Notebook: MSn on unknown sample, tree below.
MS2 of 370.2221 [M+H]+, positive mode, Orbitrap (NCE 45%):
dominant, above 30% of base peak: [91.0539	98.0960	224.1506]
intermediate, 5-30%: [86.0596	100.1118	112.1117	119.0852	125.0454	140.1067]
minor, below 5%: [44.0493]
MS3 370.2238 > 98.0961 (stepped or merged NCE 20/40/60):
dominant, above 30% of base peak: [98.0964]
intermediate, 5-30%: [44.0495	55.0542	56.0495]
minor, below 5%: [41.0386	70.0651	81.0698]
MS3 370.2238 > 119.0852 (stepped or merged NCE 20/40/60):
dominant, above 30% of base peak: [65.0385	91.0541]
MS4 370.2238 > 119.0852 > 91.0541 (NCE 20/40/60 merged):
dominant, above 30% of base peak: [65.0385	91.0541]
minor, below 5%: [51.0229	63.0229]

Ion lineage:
C20H28N5O2+ -(C14H16N4O2)-> C6H12N+
C20H28N5O2+ -(C11H17N5O2)-> C9H11+ -(C2H4)-> C7H7+
FORMULA	C20H27N5O2
SMILES	n1c(NC(=O)C(CC)c2ccccc2)ncn1CC(=O)N1CCCCCC1
